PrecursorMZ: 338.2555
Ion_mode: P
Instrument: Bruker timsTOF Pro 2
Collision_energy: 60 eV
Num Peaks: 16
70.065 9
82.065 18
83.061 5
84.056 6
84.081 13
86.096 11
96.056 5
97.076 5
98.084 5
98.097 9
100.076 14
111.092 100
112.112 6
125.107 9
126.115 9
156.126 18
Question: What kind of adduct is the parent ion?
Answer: [M+H]+
Question: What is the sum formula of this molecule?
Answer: C17H31N5O2
Question: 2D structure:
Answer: c1(=NC(=O)CN2CCN(CC(C)O)C(CC)C2)cc[nH]n1CCC
Question: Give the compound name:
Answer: 2-[3-ethyl-4-(2-hydroxypropyl)piperazin-1-yl]-N-(2-propyl-2,3-dihydro-1H-pyrazol-3-ylidene)acetamide
